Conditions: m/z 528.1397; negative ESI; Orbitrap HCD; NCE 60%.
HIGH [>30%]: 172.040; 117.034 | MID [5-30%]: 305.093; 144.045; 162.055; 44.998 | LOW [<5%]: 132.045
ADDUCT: [M+HCOO]-
FORMULA: C27H21N3O6
SMILES: O=c1n(Cc2ccc3c(c2)OCO3)c(=O)c2oc3ccccc3c2n1CC(=O)NCc1ccccc1
